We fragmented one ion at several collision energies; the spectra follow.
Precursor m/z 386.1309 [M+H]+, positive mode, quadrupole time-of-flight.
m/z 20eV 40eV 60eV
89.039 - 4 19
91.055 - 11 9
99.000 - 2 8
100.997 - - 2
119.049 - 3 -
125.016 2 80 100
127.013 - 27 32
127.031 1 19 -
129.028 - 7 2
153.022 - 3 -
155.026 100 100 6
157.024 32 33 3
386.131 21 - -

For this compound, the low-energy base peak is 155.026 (C8H8ClO+) and the high-energy base peak is 125.016 (C7H6Cl+).
- Annotated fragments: 155.026 C8H8ClO+, 127.031 C7H8Cl+, 125.016 C7H6Cl+, 91.055 C7H7+, 89.039 C7H5+
- So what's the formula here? C17H24ClN3O3S
- Predicted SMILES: CCN(CC)S(=O)(=O)c1c(C)nn(Cc2c(Cl)cccc2OC)c1C
